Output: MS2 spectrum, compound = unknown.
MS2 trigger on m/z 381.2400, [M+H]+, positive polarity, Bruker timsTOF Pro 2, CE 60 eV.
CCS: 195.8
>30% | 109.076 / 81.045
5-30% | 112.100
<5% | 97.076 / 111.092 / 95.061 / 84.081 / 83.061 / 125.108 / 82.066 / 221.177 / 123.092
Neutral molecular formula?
C21H28N6O
Which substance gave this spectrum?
1-[(1-ethyl-1H-pyrazol-5-yl)methyl]-4-{1-[3-(4-methylphenyl)-1,2,4-oxadiazol-5-yl]ethyl}piperazine
Best-matching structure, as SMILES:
CCn1nccc1CN1CCN(C(C)c2nc(-c3ccc(C)cc3)no2)CC1
